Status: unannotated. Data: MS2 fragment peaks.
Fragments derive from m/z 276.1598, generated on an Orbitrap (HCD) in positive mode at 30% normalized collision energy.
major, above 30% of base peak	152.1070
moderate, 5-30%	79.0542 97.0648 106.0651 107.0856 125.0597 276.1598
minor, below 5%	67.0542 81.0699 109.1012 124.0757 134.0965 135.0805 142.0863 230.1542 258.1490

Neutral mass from [M+H]+: 276.1598 - 1.0073 = 275.1525 Da.
Q: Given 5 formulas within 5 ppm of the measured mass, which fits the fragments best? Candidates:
C9H21N7OS -1.1 ppm, 90%
C16H21NO3 +1.4 ppm, 100%
C13H22FNO4 -2.8 ppm, 91%
C11H22ClN5O +4.5 ppm, 82%
Top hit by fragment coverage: C16H21NO3 [+1.4 ppm, RDBE 7]
Main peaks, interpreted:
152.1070 C9H14NO+, loss of C7H8O2
125.0597 C7H9O2+, loss of C9H13NO
107.0856 C8H11+, loss of C8H11NO3
106.0651 C7H8N+, loss of C9H14O3
79.0542 C6H7+, loss of C10H15NO3
Q: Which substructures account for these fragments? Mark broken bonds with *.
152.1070 *NC(=O)C1CC2C=CC1CC2
125.0597 *C1C=CCC(C(=O)O)C1
107.0856 *C1CC2C=CC1CC2
The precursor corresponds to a C16H21NO3 species with structure O=C(O)C1CC=CC(NC(=O)C2CC3C=CC2CC3)C1.
